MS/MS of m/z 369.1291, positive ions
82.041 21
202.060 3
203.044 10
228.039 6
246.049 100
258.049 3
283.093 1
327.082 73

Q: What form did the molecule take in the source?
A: [M+H]+
Q: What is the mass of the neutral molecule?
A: 368.1209
Q: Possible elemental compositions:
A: C15H15F3N6O2 (+2.6 ppm), C17H16N6O4 (-4.0 ppm), C18H12N10 (-7.7 ppm), C15H21FN6S2 (-9.5 ppm); 114 CHNOPSFCl formulas within 10 ppm
Q: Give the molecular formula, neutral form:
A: C15H15F3N6O2
Q: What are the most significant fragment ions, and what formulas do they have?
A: 327.082 C12H10F3N6O2+; 258.049 C10H7F3N3O2+; 246.049 C9H7F3N3O2+; 228.039 C9H5F3N3O+
Q: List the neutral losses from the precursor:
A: C3H6 (propene) to 327.082
Q: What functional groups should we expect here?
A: pyridine; pyrimidine; trifluoromethyl
Q: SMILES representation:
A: CC(C)n1ncnc1Cn1c(=O)c2ccc(C(F)(F)F)nc2n(C)c1=O
Q: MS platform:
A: Bruker timsTOF Pro 2
Q: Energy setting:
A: 40 eV
Q: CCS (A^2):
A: 179.6
